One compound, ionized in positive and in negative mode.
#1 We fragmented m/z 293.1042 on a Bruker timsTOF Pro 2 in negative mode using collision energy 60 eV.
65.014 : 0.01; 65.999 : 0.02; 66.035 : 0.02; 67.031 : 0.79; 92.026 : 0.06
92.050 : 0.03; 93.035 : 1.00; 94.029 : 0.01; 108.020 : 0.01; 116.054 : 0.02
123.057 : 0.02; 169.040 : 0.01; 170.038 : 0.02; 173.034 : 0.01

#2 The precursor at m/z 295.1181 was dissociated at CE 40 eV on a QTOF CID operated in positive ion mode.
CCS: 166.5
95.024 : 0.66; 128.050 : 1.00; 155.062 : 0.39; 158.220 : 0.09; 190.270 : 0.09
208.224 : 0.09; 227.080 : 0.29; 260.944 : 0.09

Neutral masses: 294.1115 from 293.1042 as [M-H]-, 294.1108 from 295.1181 as [M+H]+.
1. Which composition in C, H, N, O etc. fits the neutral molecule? C16H14N4O2
2. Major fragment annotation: from the [M+H]+ precursor, 95.024 C4H3N2O+
3. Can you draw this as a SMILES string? O=C(NCc1ccnc(Oc2ccccc2)c1)c1cn[nH]c1
